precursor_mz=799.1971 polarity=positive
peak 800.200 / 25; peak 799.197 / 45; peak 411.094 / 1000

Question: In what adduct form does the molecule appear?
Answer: [2M+Na]+
Question: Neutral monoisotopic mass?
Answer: 388.1035
Question: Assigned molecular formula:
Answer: C20H15F3N2O3
Question: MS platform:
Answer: Bruker timsTOF Pro 2
Question: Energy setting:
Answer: stepped 20/40/60 eV
Question: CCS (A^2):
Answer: 277.7
